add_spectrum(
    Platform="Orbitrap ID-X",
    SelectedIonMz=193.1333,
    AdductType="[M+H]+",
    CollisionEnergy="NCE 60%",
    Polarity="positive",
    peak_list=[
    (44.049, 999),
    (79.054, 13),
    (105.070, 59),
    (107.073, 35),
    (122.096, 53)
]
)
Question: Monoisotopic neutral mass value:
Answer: 192.1263
Question: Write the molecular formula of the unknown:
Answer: C11H16N2O
Question: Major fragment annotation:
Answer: 122.096 C8H12N+, 107.073 C7H9N+, 105.070 C8H9+, 44.049 C2H6N+
Question: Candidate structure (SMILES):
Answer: Cc1cccc(C)c1NC(=O)C(C)N
Question: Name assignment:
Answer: tocainide
